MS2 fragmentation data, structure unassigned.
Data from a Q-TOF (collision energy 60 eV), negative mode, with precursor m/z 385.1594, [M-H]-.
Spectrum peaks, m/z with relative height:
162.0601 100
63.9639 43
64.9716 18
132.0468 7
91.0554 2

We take [M-H]-, so the intact neutral weighs 385.1594 + 1.0073 = 386.1667 Da.
Entry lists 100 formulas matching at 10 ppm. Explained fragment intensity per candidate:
C21H26N2O3S +0.7 ppm, 100%
C11H24F2N8O3S +1.7 ppm, 100%
C18H27FN2O4S -2.3 ppm, 100%
C15H27N6O2PS +3.4 ppm, 100%
Rather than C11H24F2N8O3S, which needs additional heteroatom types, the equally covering C21H26N2O3S is selected (+0.7 ppm, RDBE 10).
Here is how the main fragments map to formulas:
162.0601 C6H12NO2S-, loss of C15H13NO
132.0468 C8H6NO-, loss of C13H19NO2S
64.9716 HO2S-, loss of C21H24N2O
63.9639 O2S-, loss of C21H25N2O
For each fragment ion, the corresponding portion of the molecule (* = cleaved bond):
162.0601 *S(=O)(=O)N1CCCCCC1
132.0468 *CNC(=O)c1cccc(*)c1
This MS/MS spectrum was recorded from O=C(NCCc1ccccc1)c1cccc(S(=O)(=O)N2CCCCCC2)c1, which has the formula C21H26N2O3S.
